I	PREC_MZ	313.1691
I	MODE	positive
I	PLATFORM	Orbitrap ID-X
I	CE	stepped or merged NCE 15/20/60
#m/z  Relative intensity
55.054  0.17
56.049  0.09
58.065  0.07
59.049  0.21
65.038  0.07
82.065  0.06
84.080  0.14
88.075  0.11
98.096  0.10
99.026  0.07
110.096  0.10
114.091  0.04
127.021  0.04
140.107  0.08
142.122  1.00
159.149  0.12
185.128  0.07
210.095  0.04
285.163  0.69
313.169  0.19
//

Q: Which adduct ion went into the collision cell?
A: [M+H]+
Q: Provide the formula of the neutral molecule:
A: C14H24N4O2S
Q: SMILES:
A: CCCc1nnsc1C(=O)NC1CCN(CCOC)CC1
